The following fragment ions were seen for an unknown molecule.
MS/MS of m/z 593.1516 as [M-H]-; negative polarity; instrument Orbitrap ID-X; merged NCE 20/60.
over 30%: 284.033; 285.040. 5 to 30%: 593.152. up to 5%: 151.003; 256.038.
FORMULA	C27H30O15
NAME	Lonicerin
SMILES	CC1OC(OC2C(Oc3cc(O)c4c(=O)cc(-c5ccc(O)c(O)c5)oc4c3)OC(CO)C(O)C2O)C(O)C(O)C1O
